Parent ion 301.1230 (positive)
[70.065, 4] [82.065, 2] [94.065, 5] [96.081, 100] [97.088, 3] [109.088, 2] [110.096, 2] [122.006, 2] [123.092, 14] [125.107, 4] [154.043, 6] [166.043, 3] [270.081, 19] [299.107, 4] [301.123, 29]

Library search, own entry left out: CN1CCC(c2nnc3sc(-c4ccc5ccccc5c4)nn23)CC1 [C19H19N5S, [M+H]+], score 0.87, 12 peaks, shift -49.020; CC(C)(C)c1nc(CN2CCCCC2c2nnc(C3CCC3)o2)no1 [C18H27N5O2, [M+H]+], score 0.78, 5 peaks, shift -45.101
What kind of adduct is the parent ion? [M+H]+
Candidate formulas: C14H16N6S (0.0 ppm), C18H17FO3 (-1.5 ppm), C12H25ClO4S (-1.6 ppm), C9H19F2N4O3P (-1.9 ppm), C21H16O2 (+2.3 ppm); 22 CHNOPSFCl formulas within 5 ppm
Which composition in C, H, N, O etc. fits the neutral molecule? C14H16N6S
Formula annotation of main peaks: 270.081 C13H12N5S+, 97.088 C6H11N+, 96.081 C6H10N+, 70.065 C4H8N+
Resolved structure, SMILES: CN1CCC(c2nnc3sc(-c4ccncc4)nn23)CC1
Instrument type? Orbitrap ID-X
Which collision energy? NCE 45
